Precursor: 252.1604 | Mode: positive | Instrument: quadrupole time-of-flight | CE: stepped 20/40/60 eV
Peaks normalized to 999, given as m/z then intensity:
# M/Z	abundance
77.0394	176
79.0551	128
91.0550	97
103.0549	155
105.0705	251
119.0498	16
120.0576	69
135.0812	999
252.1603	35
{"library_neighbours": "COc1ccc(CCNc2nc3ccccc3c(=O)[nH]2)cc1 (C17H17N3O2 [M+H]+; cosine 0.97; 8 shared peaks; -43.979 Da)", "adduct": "[M+H]+", "formula": "C14H21NO3", "fragments": "135.0812 C9H11O+, 105.0705 C8H9+, 77.0394 C6H5+", "diagnostic_ions": "91.0550 = benzyl/tropylium; 77.0394 = phenyl", "smiles": "CCCN(CCc1ccc(OC)cc1)CC(=O)O", "name": "2-{[2-(4-methoxyphenyl)ethyl](propyl)amino}acetic acid"}
